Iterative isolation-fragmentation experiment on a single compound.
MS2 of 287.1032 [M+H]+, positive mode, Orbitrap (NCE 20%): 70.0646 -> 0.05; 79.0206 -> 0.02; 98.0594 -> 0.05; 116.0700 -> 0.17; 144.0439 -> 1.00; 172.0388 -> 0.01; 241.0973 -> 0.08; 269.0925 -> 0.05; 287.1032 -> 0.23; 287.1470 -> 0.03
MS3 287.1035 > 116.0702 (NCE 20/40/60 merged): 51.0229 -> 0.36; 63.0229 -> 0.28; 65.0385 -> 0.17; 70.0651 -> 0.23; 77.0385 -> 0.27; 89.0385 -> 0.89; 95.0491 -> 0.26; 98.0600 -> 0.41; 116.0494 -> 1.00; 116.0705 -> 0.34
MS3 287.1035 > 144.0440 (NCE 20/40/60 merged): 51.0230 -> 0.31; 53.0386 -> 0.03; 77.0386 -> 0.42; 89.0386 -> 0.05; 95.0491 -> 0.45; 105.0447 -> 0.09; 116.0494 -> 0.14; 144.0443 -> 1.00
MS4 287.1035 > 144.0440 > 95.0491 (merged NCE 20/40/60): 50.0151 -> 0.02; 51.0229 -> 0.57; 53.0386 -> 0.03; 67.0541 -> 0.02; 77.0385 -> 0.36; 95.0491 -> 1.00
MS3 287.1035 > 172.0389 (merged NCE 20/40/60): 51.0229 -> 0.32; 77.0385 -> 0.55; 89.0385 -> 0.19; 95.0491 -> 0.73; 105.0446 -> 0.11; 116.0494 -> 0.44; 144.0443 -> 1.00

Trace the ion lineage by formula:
C15H15N2O4+ -(C10H5NO2)-> C5H10NO2+
C15H15N2O4+ -(C6H9NO3)-> C9H6NO+
C15H15N2O4+ -(C5H9NO2)-> C10H6NO2+
{"formula": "C15H14N2O4", "smiles": "O=C(O)C1CCN(C(=O)c2cc(-c3ccccc3)no2)C1"}
